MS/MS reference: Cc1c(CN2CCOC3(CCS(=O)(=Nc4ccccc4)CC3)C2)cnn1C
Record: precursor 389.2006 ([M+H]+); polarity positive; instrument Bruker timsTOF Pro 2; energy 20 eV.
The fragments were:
	109.0765 : 78 C6H9N2+
	202.1345 : 4 C12H16N3+
	280.1483 : 11 C14H22N3OS+
	282.1635 : 4
	296.1434 : 4 C14H22N3O2S+
	389.2011 : 100 C20H29N4O2S+
Collision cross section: 198.2
